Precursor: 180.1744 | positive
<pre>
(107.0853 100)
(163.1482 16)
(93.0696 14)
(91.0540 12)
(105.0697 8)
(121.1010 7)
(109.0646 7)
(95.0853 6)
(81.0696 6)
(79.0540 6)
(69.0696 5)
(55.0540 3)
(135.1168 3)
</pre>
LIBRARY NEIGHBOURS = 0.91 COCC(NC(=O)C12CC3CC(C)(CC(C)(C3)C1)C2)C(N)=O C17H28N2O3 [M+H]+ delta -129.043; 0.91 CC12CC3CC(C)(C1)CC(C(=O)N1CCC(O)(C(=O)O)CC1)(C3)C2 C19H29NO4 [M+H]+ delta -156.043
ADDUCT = [M+H]+
NEUTRAL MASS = 179.1674
FORMULA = C12H21N
FRAGMENTS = 163.1482 C12H19+, 107.0853 C8H11+, 93.0696 C7H9+
RDBE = 3
CLASS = Amines
SMILES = CC12CC3CC(C)(C1)CC(N)(C3)C2
NAME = Memantine
INSTRUMENT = Orbitrap ID-X
COLLISION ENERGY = NCE 60
